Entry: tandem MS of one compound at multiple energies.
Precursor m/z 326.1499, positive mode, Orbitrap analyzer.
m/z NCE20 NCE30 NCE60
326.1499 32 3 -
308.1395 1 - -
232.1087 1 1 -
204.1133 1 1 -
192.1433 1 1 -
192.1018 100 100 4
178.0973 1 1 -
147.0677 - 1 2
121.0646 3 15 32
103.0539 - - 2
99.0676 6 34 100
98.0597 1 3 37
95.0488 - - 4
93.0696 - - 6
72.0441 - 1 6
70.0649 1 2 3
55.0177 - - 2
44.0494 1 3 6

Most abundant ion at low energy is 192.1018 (C11H14NO2+); at high energy it is 99.0676 (C5H9NO+).
ADDUCT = [M+H]+
FRAGMENTS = 192.1018 C11H14NO2+, 121.0646 C8H9O+, 99.0676 C5H9NO+, 98.0597 C5H8NO+
FORMULA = C18H19N3O3
SMILES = C(Cn1cc(-c2ccoc2)cn1)NC(=O)C(C)Oc1ccccc1
